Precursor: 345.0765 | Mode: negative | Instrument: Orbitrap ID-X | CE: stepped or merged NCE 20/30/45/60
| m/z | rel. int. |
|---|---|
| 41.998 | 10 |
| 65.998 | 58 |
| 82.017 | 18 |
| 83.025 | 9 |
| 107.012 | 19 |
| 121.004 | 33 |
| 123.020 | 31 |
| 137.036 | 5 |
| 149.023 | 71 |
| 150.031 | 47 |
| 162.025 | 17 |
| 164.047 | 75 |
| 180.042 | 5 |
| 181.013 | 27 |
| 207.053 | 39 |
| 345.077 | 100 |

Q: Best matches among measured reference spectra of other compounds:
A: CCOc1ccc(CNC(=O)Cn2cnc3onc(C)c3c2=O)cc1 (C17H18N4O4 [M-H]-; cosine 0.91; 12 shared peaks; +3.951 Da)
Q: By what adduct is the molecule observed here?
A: [M-H]-
Q: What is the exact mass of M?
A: 346.0833
Q: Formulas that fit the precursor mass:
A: C11H12F2N6O5 (+0.2 ppm), C13H24ClFO3S2 (-0.5 ppm), C16H15ClN4O3 (+1.5 ppm), C16H14F4O4 (+2.8 ppm), C10H16F2N2O9 (+4.0 ppm); 54 CHNOPSFCl formulas within 5 ppm
Q: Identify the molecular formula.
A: C16H15ClN4O3
Q: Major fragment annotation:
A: 207.053 C8H7N4O3-; 180.042 C7H6N3O3-; 164.047 C7H6N3O2-; 150.031 C6H4N3O2-; 41.998 CNO-
Q: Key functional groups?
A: amide; benzene ring; pyrimidine; aryl chloride
Q: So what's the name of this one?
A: N-[2-(2-CHLOROPHENYL)ETHYL]-2-{3-METHYL-4-OXO-4H,5H-[1,2]OXAZOLO[5,4-D]PYRIMIDIN-5-YL}ACETAMIDE
Q: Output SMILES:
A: Cc1noc2ncn(CC(=O)NCCc3ccccc3Cl)c(=O)c12
